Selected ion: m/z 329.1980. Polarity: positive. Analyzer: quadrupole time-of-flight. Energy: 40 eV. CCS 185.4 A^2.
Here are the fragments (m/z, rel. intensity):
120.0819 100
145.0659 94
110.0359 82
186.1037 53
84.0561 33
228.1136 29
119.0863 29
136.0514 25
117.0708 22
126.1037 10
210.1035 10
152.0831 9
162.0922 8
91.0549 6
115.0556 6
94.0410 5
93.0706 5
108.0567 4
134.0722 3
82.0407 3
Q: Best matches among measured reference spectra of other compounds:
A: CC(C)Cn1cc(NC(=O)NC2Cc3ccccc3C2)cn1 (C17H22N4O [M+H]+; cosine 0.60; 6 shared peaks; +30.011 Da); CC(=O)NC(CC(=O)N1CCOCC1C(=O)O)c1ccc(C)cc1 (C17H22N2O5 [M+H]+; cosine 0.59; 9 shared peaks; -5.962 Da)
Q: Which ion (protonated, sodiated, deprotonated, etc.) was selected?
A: [M+H]+
Q: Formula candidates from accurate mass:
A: C11H24N10S (+0.3 ppm), C18H24N4O2 (+2.4 ppm), C18H32OS2 (+3.9 ppm), C13H25ClN8 (+5.0 ppm), C11H21FN10O (+7.1 ppm); 30 CHNOPSFCl formulas within 10 ppm
Q: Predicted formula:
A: C18H24N4O2
Q: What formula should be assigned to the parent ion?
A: C18H25N4O2+
Q: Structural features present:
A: amide; benzene ring; pyrazole
Q: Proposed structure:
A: CC(=O)NC(CC(=O)Nc1ccnn1C(C)C)c1ccc(C)cc1
